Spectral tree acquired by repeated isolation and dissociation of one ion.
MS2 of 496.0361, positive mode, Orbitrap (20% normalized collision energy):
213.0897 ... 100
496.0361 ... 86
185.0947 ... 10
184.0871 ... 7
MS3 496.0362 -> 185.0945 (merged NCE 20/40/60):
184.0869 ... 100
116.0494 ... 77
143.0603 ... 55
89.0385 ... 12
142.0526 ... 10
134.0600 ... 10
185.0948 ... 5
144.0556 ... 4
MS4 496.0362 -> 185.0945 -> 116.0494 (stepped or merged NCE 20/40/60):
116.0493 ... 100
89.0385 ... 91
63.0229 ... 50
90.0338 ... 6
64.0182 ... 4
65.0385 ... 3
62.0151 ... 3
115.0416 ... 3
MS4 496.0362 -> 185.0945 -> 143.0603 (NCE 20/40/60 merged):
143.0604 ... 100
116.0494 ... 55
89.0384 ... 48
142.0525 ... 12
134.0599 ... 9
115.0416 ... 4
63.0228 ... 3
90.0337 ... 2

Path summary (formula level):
C16H11F9N3O3S+ -(C5F9O3S)-> C11H11N3+ -(C2H4N)-> C9H7N2+
Adduct	[M+H]+
Formula	C16H10F9N3O3S
Smiles	Cc1nnc2n1-c1ccccc1C(OS(=O)(=O)C(F)(F)C(F)(F)C(F)(F)C(F)(F)F)=CC2
